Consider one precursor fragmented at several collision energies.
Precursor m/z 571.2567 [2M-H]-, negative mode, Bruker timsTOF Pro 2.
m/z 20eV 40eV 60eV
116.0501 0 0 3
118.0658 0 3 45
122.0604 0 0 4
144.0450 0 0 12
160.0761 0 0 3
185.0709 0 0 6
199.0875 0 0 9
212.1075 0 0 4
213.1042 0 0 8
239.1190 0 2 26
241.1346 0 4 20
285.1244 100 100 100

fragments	285.1244 C16H17N2O3-, 241.1346 C15H17N2O-, 239.1190 C15H15N2O-, 144.0450 C9H6NO-, 118.0658 C8H8N-
formula	C16H18N2O3
smiles	O=C(O)C1C2CCN(C(=O)c3cccnc3C3CC3)CC21
name	rac-(1R,6S,7S)-3-(2-cyclopropylpyridine-3-carbonyl)-3-azabicyclo[4.1.0]heptane-7-carboxylic acid
